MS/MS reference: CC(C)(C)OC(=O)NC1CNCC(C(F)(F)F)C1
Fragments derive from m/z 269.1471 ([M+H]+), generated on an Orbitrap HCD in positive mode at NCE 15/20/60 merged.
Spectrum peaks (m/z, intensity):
> 42.0338,25 <C2H4N+>
> 56.0494,150 <C3H6N+>
> 57.0698,24 <C4H9+>
> 132.0618,37 <C6H8F2N+>
> 152.0681,957 <C6H9F3N+>
> 169.0947,243 <C6H12F3N2+>
> 213.0847,999 <C7H12F3N2O2+>
> 269.1478,26 <C11H20F3N2O2+>
